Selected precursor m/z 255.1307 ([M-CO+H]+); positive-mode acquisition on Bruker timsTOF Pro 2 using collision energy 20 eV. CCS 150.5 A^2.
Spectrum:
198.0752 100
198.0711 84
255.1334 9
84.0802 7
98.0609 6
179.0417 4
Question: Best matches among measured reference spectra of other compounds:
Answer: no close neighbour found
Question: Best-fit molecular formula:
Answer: C11H17F3N2O3
Question: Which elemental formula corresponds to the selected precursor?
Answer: C10H18F3N2O2+
Question: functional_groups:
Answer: amide; lactam; piperazine; trifluoromethyl
Question: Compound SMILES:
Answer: CCC1C(=O)NCCN1C(=O)CCOCC(F)(F)F
